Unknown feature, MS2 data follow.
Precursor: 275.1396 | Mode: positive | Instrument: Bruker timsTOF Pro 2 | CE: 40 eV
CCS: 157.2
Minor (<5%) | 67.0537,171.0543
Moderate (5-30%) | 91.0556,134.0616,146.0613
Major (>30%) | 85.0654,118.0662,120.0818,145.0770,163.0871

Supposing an [M+H]+ ion, M works out to 275.1396 - 1.0073 = 274.1323 Da.
Candidates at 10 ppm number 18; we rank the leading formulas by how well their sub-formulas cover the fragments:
C8H15FN8O2 +7.7 ppm, 99%
C15H18N2O3 +2.1 ppm, 98%
C8H18N8OS -0.4 ppm, 84%
C9H19N6O2P +5.9 ppm, 84%
Equal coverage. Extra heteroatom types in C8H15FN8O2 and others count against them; C15H18N2O3 stands (+2.1 ppm, RDBE 8).
Main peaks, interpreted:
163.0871 C9H11N2O+, loss of C6H8O2
145.0770 C9H9N2+, loss of C6H10O3
120.0818 C8H10N+, loss of C7H9NO3
118.0662 C8H8N+, loss of C7H11NO3
85.0654 C5H9O+, loss of C10H10N2O2
Product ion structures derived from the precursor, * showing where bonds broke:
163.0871 *N1CCNC(=O)c2ccccc21
85.0654 *C1OCCC1C
Assigned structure CC1CCOC1C(=O)N1CCNC(=O)c2ccccc21; molecular formula C15H18N2O3.
